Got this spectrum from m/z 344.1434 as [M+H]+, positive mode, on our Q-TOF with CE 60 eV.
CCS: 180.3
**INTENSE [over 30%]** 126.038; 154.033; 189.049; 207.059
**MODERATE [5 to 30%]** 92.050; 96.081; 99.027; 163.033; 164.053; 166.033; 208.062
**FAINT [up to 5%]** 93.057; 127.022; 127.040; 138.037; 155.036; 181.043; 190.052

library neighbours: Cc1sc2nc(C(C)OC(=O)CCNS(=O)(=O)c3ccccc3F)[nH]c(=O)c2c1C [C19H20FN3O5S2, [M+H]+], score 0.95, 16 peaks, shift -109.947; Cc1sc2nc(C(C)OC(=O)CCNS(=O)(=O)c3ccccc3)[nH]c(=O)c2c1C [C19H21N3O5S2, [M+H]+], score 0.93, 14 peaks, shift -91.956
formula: C18H21N3O2S
precursor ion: C18H22N3O2S+
fragments: 207.059 C10H11N2OS+, 189.049 C10H9N2S+, 96.081 C6H10N+
smiles: Cc1sc2nc(C(C)N3CC4C5C=CC(O5)C4C3)[nH]c(=O)c2c1C
